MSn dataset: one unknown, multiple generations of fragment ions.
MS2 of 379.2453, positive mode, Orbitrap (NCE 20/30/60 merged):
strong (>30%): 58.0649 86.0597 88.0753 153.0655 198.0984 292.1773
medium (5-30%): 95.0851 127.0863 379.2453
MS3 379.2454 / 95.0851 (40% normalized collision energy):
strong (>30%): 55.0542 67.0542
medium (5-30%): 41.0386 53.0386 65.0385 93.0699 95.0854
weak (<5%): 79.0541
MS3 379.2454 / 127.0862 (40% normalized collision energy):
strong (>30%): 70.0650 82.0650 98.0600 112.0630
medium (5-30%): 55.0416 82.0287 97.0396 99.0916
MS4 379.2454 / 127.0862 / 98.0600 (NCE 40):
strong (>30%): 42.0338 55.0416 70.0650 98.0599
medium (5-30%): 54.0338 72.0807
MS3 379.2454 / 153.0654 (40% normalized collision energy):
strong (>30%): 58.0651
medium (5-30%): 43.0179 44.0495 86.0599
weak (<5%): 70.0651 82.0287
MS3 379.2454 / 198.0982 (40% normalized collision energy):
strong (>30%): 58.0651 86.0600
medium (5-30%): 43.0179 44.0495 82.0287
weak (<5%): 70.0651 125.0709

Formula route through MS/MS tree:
C18H31N6O3+, minus C11H20N6O3 gives C7H11+
C18H31N6O3+, minus C12H20N4O2 gives C6H11N2O+, minus CH3N gives C5H8NO+
C18H31N6O3+, minus C11H22N4O gives C7H9N2O2+
C18H31N6O3+, minus C11H19NO gives C7H12N5O2+
Which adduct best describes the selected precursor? [M+H]+. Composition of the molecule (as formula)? C18H30N6O3. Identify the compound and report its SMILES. C(=O)(Cn1cc(C(=O)NCC2(N3CCOCC3)CCCCC2)nn1)N(C)C.
